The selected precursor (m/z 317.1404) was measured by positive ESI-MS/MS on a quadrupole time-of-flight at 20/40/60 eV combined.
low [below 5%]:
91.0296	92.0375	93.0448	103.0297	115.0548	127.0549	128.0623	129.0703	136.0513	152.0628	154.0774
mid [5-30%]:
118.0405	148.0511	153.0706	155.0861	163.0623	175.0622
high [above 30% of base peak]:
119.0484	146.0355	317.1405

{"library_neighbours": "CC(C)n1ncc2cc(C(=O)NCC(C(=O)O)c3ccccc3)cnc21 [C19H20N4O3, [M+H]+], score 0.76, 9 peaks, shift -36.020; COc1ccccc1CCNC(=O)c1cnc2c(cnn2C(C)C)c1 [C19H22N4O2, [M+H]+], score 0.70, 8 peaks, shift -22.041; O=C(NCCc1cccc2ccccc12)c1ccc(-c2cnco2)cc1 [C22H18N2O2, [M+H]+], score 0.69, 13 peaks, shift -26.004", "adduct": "[M+H]+", "formula": "C19H16N4O", "precursor_ion": "C19H17N4O+", "fragments": "155.0861 C12H11+, 153.0706 C12H9+, 148.0511 C7H6N3O+, 146.0355 C7H4N3O+, 118.0405 C6H4N3+", "smiles": "O=C(NCCc1cccc2ccccc12)c1cnc2[nH]cnc2c1"}
